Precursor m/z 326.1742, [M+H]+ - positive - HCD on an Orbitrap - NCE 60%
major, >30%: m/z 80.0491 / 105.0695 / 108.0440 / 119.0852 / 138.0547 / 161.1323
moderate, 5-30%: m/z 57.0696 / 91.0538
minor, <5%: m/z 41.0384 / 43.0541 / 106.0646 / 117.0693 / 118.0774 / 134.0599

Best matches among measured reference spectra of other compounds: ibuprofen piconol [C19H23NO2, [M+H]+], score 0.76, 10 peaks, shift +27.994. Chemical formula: C20H23NO3. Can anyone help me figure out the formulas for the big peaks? 161.1323 C12H17+; 119.0852 C9H11+; 108.0440 C6H6NO+. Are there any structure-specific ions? 91.0538 = benzyl/tropylium; 57.0696 = butyl cation. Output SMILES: CC(C)Cc1ccc(C(C)C(=O)Nc2ccc3c(c2)OCO3)cc1. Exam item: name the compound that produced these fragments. N-(1,3-benzodioxol-5-yl)-2-(4-isobutylphenyl)propanamide.
